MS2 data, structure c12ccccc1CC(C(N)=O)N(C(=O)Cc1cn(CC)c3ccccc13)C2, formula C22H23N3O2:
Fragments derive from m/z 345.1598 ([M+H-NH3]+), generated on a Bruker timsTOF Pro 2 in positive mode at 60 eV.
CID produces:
130.066 [100] C9H8N+
158.098 [75] C11H12N+
132.081 [21] C9H10N+
143.074 [15] C10H9N+
103.055 [7] C8H7+
117.058 [7] C8H7N+
109.077 [6]
115.055 [5] C9H7+
105.071 [3] C8H9+
